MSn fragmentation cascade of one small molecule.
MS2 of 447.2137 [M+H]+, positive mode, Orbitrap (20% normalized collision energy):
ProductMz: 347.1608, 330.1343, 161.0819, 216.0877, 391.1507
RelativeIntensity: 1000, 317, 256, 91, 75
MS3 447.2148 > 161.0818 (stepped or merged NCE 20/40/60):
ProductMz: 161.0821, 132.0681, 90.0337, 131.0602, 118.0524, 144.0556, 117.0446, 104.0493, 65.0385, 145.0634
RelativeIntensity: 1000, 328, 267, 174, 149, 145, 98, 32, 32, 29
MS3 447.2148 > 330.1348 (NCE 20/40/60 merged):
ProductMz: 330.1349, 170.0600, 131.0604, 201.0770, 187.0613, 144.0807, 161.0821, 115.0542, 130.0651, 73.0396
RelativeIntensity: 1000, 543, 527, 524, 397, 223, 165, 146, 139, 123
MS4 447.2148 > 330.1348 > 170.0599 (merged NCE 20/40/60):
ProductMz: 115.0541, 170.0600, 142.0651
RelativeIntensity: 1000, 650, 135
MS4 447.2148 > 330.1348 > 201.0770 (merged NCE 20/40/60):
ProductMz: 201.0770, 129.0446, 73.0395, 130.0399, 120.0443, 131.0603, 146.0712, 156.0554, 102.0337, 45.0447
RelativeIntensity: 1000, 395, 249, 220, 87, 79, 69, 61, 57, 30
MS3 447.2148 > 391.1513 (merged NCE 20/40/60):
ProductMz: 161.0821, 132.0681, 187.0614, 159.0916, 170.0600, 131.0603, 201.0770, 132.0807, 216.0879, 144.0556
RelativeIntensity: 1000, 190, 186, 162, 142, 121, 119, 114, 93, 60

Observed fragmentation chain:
C24H27N6O3+ -(C16H18N2O3)-> C8H9N4+
C24H27N6O3+ -(C5H11NO2)-> C19H16N5O+ -(C8H8N4)-> C11H8NO+
C24H27N6O3+ -(C5H11NO2)-> C19H16N5O+ -(C9H7N)-> C10H9N4O+
C24H27N6O3+ -(C4H8)-> C20H19N6O3+
From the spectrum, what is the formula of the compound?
C24H26N6O3
Give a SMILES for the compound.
N(Nc1ncnc2ccccc12)C(=O)C(Cc1c[nH]c2ccccc12)NC(=O)OC(C)(C)C
